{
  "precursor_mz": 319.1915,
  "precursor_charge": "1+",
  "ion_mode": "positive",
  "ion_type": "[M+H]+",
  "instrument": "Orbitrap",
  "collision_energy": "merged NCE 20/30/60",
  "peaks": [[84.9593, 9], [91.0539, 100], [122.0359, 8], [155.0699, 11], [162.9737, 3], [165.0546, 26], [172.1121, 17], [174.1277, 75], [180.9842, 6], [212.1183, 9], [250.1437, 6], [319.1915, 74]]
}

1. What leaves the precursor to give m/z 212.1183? C7H9N
2. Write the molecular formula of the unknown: C20H22N4
3. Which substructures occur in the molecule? tertiary amine; aniline nitrogen; benzene ring; piperidine; pyrimidine
4. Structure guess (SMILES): C1(Nc2ncnc3ccccc23)CCN(Cc2ccccc2)CC1
